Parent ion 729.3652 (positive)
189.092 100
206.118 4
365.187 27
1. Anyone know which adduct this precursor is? [2M+H]+
2. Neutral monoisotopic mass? 364.1787
3. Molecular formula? C22H24N2O3
4. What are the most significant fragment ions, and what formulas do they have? 365.187 C22H25N2O3+; 206.118 C12H16NO2+; 189.092 C12H13O2+
5. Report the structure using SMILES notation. c1c(C(NC(=O)NC2Cc3ccccc3C2)C2CC2)ccc2c1OCCO2
6. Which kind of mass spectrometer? Bruker timsTOF Pro 2
7. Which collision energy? stepped 20/40/60 eV
8. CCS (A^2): 275.1
